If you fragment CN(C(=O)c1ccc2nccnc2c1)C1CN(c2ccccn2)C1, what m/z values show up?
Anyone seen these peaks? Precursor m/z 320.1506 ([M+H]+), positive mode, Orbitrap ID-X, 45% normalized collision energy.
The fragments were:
# peak_mz Height Ion
96.044 4 C5H6NO+
106.065 2 C7H8N+
107.060 7 C6H7N2+
132.068 2 C8H8N2+
133.076 100 C8H9N2+
134.060 4
147.092 2 C9H11N2+
151.087 4
157.039 28 C9H5N2O+
170.071 14 C10H8N3+
226.098 2 C13H12N3O+
302.141 3 C18H16N5+
320.151 5 C18H18N5O+
